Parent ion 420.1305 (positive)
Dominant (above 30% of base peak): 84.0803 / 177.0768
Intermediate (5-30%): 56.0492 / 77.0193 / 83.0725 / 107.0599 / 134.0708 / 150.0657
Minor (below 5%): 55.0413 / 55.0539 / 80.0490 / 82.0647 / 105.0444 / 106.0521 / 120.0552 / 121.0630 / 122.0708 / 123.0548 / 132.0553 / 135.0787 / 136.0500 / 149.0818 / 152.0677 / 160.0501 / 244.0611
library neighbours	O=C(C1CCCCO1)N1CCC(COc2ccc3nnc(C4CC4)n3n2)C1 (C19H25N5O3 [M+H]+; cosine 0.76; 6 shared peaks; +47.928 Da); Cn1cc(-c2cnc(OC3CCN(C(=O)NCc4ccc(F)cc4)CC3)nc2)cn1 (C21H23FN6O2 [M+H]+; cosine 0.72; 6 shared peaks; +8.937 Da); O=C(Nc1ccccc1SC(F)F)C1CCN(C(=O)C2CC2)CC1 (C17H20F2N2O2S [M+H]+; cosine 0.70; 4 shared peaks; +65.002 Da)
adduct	[M+H]+
formula	C16H20F3N5O3S
fragments	177.0768 C8H9N4O+, 149.0818 C7H9N4+, 107.0599 C6H7N2+, 84.0803 C5H10N+, 83.0725 C5H9N+, 77.0193 C3H3F2+, 56.0492 C3H6N+, 55.0539 C4H7+
diagnostic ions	84.0803 = tetrahydropyridinium (piperidine type)
smiles	Cn1cc(-c2cnc(OC3CCN(S(=O)(=O)CCC(F)(F)F)CC3)nc2)cn1
instrument	Orbitrap ID-X
collision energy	NCE 60
